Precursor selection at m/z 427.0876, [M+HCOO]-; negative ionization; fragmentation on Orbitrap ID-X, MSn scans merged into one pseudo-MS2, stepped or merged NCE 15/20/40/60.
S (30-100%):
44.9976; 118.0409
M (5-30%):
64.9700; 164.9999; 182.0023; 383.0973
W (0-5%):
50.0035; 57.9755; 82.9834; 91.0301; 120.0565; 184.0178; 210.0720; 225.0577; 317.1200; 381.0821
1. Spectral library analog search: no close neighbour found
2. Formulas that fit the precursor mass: C11H19N4O9P (+1.1 ppm), C16H13F3N4O4 (+1.3 ppm), C19H15FN4O2S (-1.5 ppm), C17H9F3N8 (-2.2 ppm), C11H14ClF3N8O2 (+3.6 ppm); 91 CHNOPSFCl formulas within 5 ppm
3. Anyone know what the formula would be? C19H15FN4O2S
4. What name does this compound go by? N-BENZYL-N-(3-FLUOROPHENYL)-[1,2,4]TRIAZOLO[4,3-A]PYRIDINE-6-SULFONAMIDE
5. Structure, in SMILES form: c1c(F)cccc1N(Cc1ccccc1)S(=O)(=O)c1ccc2nncn2c1
